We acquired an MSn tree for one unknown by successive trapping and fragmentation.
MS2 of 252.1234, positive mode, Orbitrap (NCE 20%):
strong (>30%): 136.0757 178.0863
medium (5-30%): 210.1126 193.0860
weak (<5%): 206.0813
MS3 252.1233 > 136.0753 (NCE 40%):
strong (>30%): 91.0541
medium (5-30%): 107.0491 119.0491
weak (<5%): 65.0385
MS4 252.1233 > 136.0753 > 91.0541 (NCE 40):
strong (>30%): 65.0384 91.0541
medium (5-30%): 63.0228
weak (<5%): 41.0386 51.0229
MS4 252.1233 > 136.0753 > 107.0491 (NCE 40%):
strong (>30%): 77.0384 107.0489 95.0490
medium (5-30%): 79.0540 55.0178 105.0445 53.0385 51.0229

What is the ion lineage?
C13H18NO4+ -(C5H8O3)-> C8H10NO+ -(CH3NO)-> C7H7+
C13H18NO4+ -(C5H8O3)-> C8H10NO+ -(CH3N)-> C7H7O+
Anyone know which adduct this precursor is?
[M+H]+
Write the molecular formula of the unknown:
C13H17NO4
Which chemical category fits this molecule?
Carboxylic acids and derivatives / Amino acids, peptides, and analogues
Structure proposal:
CCOC(=O)C(Cc1ccc(O)cc1)NC(C)=O
